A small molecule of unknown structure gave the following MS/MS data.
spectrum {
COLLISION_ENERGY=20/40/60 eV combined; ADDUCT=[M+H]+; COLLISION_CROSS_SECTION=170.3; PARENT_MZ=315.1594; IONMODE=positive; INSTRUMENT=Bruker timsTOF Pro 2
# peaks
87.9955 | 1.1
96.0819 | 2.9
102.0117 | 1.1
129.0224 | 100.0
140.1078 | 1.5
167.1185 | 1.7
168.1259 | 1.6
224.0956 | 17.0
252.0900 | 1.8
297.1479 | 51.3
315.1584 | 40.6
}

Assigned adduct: [M+H]+. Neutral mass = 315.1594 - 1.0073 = 314.1521 Da.
Of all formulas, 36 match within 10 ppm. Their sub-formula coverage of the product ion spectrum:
C12H22N6O2S -1.2 ppm, 100%
C14H23ClN4O2 +3.7 ppm, 99%
C13H23N4O3P +4.3 ppm, 100%
C15H18N6O2 +9.5 ppm, 99%
Fragment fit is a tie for C14H23ClN4O2 and C12H22N6O2S. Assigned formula C14H23ClN4O2 (+3.7 ppm, RDBE 5).
Sub-formulas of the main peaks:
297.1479 C14H22ClN4O+, loss of water (H2O)
224.0956 C11H15ClN3+, loss of C3H9NO2
129.0224 C5H6ClN2+, loss of C9H18N2O2
Confirmed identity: 2-{1-[(4-chloro-1-methyl-1H-pyrazol-5-yl)methyl]-3-hydroxypiperidin-3-yl}-N,N-dimethylacetamide, C14H23ClN4O2, CN(C)C(=O)CC1(O)CCCN(Cc2c(Cl)cnn2C)C1
